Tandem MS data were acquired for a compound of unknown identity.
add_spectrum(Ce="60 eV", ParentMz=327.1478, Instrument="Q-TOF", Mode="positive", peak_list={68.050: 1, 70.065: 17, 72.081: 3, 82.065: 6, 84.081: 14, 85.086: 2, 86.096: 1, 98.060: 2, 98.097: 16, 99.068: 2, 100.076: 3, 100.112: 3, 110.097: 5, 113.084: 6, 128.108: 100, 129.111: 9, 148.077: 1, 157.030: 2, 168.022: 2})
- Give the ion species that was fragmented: [M+H]+
- Identify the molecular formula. C16H23ClN2O3
- What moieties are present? amide; methoxy; tertiary amine; benzene ring; morpholine; aryl chloride
- Proposed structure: c1(NC(=O)C(C)N2CCOC(C)C2)cc(C)c(Cl)cc1OC
- Name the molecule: N-(4-chloro-2-methoxy-5-methylphenyl)-2-(2-methylmorpholin-4-yl)propanamide
